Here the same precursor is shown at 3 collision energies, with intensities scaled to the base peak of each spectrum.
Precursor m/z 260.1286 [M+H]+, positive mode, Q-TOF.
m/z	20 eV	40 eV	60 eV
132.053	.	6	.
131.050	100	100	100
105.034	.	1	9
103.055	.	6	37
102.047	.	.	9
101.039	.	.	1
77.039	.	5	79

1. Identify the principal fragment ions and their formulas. 131.050 C9H7O+; 103.055 C8H7+; 77.039 C6H5+
2. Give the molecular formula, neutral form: C15H17NO3
3. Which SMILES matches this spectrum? CN(Cc1cc2ccccc2o1)CC1CCOC1=O
